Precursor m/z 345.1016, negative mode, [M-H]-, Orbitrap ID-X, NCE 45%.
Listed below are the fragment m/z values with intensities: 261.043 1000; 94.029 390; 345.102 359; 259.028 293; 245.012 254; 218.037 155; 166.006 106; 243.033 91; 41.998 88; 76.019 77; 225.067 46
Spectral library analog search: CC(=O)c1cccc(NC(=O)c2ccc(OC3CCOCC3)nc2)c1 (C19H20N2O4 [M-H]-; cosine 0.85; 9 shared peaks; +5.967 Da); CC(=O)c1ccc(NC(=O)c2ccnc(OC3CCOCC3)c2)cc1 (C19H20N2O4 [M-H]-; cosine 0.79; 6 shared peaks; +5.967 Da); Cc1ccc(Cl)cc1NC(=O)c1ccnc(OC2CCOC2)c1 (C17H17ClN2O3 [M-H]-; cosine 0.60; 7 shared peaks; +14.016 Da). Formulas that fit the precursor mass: C9H21ClFN6O3P (+1.0 ppm), C18H19ClN2O3 (+1.3 ppm), C8H17ClF2N8O3 (+2.5 ppm), C14H23ClF3O2P (+3.6 ppm), C16H23FO3S2 (+4.7 ppm); 42 CHNOPSFCl formulas within 5 ppm. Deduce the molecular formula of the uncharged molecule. C18H19ClN2O3. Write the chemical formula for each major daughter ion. 261.043 C13H10ClN2O2-, 259.028 C13H8ClN2O2-, 94.029 C5H4NO-. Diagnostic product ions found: 41.998 = cyanate. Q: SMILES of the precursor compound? Cc1ccc(Cl)cc1NC(=O)c1ccc(OC2CCOCC2)nc1. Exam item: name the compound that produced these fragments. N-(5-chloro-2-methylphenyl)-6-(oxan-4-yloxy)pyridine-3-carboxamide.
